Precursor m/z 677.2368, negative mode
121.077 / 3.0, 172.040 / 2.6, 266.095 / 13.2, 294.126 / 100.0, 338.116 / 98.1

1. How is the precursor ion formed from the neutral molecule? [2M-H]-
2. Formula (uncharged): C18H17N3O4
3. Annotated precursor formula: C36H33N6O8-
4. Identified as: 3-{[(1-cyclobutyl-1H-pyrazol-4-yl)formamido]methyl}-1-benzofuran-2-carboxylic acid
5. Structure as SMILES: O=C(NCc1c(C(=O)O)oc2ccccc12)c1cnn(C2CCC2)c1
6. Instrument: Bruker timsTOF Pro 2
7. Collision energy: 20/40/60 eV combined
8. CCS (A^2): 245.5
